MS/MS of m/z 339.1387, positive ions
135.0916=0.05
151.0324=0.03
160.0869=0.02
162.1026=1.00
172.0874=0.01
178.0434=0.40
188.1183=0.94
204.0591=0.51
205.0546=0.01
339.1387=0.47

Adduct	[M+H]+
Formula	C17H18N6S
Fragments	204.0591 C10H10N3S+, 188.1183 C11H14N3+, 178.0434 C8H8N3S+, 162.1026 C9H12N3+
Groups	pyridine; piperazine; thiazole; pyrimidine
Smiles	c1cncc2nc(N3CCN(c4ncnc5c4CCC5)CC3)sc12
Instrument	Orbitrap ID-X
Collision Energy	45% (normalized)
